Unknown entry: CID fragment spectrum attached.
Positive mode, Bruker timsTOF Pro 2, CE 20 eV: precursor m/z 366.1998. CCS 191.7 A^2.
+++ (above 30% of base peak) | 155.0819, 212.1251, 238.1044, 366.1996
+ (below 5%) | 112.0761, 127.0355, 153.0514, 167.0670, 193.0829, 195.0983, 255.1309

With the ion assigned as [M+H]+, the free molecule has mass 366.1998 - 1.0073 = 365.1925.
A 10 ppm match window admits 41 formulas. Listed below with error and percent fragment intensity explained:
C14H31N5O2S2 +1.7 ppm, 97%
C19H25F2N3O2 +2.8 ppm, 100%
C13H27N5O7 +4.0 ppm, 99%
Note: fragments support C19H25F2N3O2 best. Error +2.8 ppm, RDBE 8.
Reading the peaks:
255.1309 C13H17F2N2O+, loss of C6H9NO
238.1044 C13H14F2NO+, loss of C6H12N2O
212.1251 C12H16F2N+, loss of C7H10N2O2
155.0819 C7H11N2O2+, loss of C12H15F2N
153.0514 C9H7F2+, loss of C10H19N3O2
Likely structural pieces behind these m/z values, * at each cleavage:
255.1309 *NC(=O)N1CCC(Cc2cc(F)cc(F)c2)CC1
238.1044 *C(=O)N1CCC(Cc2cc(F)cc(F)c2)CC1
212.1251 *N1CCC(Cc2cc(F)cc(F)c2)CC1
155.0819 *C(=O)NCC1(C)CCC(=O)N1
The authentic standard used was 4-[(3,5-difluorophenyl)methyl]-N-[(2-methyl-5-oxopyrrolidin-2-yl)methyl]piperidine-1-carboxamide, C19H25F2N3O2, SMILES CC1(CNC(=O)N2CCC(Cc3cc(F)cc(F)c3)CC2)CCC(=O)N1.
